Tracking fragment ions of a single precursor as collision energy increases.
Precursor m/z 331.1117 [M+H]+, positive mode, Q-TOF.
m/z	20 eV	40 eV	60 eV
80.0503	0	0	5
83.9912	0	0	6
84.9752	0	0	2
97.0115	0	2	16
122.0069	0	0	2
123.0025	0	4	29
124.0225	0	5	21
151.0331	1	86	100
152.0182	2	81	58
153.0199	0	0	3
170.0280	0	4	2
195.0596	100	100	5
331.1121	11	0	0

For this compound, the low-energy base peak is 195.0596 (C9H11N2OS+) and the high-energy base peak is 151.0331 (C7H7N2S+).
1. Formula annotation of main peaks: 195.0596 C9H11N2OS+, 152.0182 C7H6NOS+, 151.0331 C7H7N2S+, 124.0225 C6H6NS+, 123.0025 C5H3N2S+
2. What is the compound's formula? C17H18N2O3S
3. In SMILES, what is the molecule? COc1ccc2c(c1)CN(C(=O)c1csc(C3CC3)n1)CCO2
